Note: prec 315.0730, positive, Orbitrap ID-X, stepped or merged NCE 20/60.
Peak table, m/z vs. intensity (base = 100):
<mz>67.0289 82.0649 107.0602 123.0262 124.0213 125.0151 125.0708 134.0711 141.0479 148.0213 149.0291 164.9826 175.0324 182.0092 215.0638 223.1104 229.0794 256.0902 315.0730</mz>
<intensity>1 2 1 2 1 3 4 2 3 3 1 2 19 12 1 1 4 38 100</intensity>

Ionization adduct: [M+H]+
What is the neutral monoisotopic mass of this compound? 314.0660
Assign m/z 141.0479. C6H9N2S+
Provide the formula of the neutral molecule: C15H14N4S2
Inferred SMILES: n1cnc2sc3c(c2c1Sc1nc(C)cc(C)n1)CCC3
